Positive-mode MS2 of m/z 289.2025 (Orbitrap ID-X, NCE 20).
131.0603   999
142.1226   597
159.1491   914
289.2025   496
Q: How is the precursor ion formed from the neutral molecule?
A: [M+H]+
Q: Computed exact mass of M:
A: 288.1950
Q: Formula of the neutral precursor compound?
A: C16H24N4O
Q: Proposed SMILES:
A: COCCN1CCC(NCc2ccc3nc[nH]c3c2)CC1
